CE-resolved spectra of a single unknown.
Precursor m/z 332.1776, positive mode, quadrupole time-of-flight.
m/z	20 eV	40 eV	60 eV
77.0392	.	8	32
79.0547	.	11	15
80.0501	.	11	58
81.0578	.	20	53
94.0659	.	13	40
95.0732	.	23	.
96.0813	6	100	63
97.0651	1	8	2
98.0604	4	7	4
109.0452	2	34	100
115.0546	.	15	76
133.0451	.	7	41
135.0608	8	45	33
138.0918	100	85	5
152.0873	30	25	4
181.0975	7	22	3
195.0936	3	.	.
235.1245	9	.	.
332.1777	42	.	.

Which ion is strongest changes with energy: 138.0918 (C8H12NO+) at the low end, 109.0452 (C7H6F+) at the high end.
Ion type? [M+H]+
Fragment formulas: 181.0975 C9H13N2O2+, 152.0873 C9H11FN+, 138.0918 C8H12NO+, 135.0608 C9H8F+, 133.0451 C9H6F+, 115.0546 C9H7+, 109.0452 C7H6F+, 96.0813 C6H10N+
Candidate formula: C18H22FN3O2
Candidate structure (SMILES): CCC(NC(=O)NC1CC1c1cccc(F)c1)c1c(C)noc1C
